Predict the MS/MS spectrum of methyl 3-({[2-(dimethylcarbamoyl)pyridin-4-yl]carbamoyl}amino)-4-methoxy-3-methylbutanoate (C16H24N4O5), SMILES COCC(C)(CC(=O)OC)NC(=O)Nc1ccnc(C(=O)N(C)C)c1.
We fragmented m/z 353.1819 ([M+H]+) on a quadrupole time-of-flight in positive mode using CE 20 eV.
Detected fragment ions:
Mz: 121.040 h: 3 ann: C6H5N2O+
Mz: 162.113 h: 21 ann: C7H16NO3+
Mz: 166.098 h: 100 ann: C8H12N3O+
Mz: 192.077 h: 35 ann: C9H10N3O2+
Mz: 353.183 h: 40 ann: C16H25N4O5+
Collision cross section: 186.4
